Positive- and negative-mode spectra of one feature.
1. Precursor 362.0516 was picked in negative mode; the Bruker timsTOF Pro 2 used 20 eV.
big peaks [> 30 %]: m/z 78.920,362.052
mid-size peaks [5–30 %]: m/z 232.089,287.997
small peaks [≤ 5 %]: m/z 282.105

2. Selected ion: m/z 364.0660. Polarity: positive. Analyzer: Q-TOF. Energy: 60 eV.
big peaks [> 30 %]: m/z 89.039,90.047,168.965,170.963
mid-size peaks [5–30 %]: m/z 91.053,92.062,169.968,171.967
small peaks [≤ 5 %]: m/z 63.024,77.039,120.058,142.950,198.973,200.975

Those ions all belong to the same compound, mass 363.0589 from 362.0516 as [M-H]-, 363.0587 from 364.0660 as [M+H]+.
- From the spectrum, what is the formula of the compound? C16H18BrN3O2
- Top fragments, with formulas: from the [M-H]- precursor, 232.089 C15H10N3-, 78.920 Br-
- Annotated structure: COc1ccc(Br)cc1CN(C)C(=O)c1cc(C2CC2)[nH]n1
